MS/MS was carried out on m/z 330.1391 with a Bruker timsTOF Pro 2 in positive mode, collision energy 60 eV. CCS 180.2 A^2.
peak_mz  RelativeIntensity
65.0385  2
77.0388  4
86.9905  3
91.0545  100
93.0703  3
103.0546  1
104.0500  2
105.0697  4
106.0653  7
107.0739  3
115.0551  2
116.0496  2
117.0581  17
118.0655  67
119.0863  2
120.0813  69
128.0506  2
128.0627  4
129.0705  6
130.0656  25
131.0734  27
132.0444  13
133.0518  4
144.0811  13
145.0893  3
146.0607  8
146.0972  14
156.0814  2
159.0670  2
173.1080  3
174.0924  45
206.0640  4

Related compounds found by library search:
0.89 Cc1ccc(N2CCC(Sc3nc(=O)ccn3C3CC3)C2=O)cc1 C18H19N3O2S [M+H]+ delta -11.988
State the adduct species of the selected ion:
[M+H]+
Possible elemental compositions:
C12H22ClF2N3O3 (+0.1 ppm), C16H19N5OS (+2.4 ppm), C14H24N3O2PS (-2.6 ppm), C15H21ClFN3O2 (+3.6 ppm), C13H29ClNO2PS (-8.2 ppm); 46 CHNOPSFCl formulas within 10 ppm
State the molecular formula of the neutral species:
C16H19N5OS
Propose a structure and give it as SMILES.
C1CN(c2ccc(C)cc2)C(=O)C1SCc1nnnn1C1CC1
Identity:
3-{[(1-cyclopropyl-1H-1,2,3,4-tetrazol-5-yl)methyl]sulfanyl}-1-(4-methylphenyl)pyrrolidin-2-one
